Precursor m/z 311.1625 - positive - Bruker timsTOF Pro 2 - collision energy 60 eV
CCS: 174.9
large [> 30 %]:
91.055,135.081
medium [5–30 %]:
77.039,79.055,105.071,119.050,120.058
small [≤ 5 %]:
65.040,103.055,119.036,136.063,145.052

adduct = [M+H]+
formula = C16H18N6O
smiles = COc1ccc(CNc2ncnc(-n3cccn3)c2N)cc1C
